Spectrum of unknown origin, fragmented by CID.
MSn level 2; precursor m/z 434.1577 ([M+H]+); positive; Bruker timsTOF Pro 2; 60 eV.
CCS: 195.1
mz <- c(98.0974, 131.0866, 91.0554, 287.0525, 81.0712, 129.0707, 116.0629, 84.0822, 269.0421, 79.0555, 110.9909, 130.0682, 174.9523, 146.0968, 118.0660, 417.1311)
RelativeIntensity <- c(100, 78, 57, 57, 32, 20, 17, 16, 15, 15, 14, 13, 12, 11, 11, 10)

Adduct [M+H]+ -> M = 434.1577 - 1.0073 = 433.1504 Da
Only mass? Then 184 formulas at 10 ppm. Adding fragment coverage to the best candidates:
C21H25ClFN5S +0.2 ppm, 94%
C18H28FN3O4S2 -0.2 ppm, 97%
C16H22F3N7O2S -0.8 ppm, 94%
C29H23NOS +0.9 ppm, 94%
C21H27N3O3S2 +2.4 ppm, 97%
Result: C21H27N3O3S2 (+2.4 ppm, RDBE 10). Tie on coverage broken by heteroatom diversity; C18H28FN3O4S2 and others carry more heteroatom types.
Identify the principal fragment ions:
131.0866 C10H11+, loss of C11H17N3O3S2
129.0707 C10H9+, loss of C11H19N3O3S2
116.0629 C9H8+, loss of C12H20N3O3S2
98.0974 C6H12N+, loss of C15H16N2O3S2
91.0554 C7H7+, loss of C14H21N3O3S2; benzyl/tropylium
84.0822 C5H10N+, loss of C16H18N2O3S2; tetrahydropyridinium (piperidine type)
81.0712 C6H9+, loss of C15H19N3O3S2
Formula C21H27N3O3S2 - structure S(=O)(=O)(c1ccsc1C(=O)NCC1CCCCN1)N1CCc2ccccc2C1C.
